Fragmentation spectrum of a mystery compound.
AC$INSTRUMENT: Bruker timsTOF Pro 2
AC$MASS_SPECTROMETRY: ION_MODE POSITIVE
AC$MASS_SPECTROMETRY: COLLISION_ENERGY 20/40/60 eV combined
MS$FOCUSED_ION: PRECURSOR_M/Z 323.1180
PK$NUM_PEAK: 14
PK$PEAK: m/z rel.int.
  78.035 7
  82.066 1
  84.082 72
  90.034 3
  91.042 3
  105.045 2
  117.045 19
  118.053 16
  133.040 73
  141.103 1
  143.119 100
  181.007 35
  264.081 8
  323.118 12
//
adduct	[M+H]+
neutral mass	322.1100
fragments	181.007 C7H5N2O2S+; 143.119 C7H15N2O+; 84.082 C5H10N+
formula	C14H18N4O3S
rdbe	8
name	N-methyl-1-{1H-pyrrolo[2,3-b]pyridine-3-sulfonyl}piperidine-2-carboxamide
smiles	C1CCCN(S(=O)(=O)c2c[nH]c3ncccc23)C1C(=O)NC
